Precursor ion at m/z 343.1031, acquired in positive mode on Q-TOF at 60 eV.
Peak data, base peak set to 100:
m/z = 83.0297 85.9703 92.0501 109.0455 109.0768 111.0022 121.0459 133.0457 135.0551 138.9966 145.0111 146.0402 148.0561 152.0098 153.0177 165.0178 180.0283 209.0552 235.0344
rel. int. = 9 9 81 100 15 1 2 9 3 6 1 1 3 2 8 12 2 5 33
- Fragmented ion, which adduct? [M+H]+
- Which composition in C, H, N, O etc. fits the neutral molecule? C17H15FN4OS
- Groups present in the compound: urea, benzene ring, pyridine, thiazole, aryl fluoride
- Putative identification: 3-{5-[(3-fluorophenyl)methyl]-1,3-thiazol-2-yl}-1-[(pyridin-2-yl)methyl]urea
- What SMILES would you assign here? O=C(NCc1ccccn1)Nc1ncc(Cc2cccc(F)c2)s1
